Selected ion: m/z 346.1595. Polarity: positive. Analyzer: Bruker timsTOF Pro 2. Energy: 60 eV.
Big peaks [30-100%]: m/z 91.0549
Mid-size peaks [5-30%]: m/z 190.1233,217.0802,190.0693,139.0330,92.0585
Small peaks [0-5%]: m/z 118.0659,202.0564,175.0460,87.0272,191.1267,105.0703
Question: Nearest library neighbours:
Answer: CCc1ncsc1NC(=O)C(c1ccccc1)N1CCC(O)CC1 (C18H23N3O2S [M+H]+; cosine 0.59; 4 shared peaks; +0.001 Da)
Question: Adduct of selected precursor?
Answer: [M+H]+
Question: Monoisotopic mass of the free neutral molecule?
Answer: 345.1511
Question: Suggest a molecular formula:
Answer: C18H23N3O2S
Question: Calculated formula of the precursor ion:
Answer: C18H24N3O2S+
Question: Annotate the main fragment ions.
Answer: 217.0802 C12H13N2S+; 202.0564 C11H10N2S+; 190.1233 C12H16NO+; 139.0330 C6H7N2S+; 118.0659 C8H8N+; 91.0549 C7H7+
Question: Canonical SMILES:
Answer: C1CC(O)CCN1C(C(=O)Nc1ncc(CC)s1)c1ccccc1
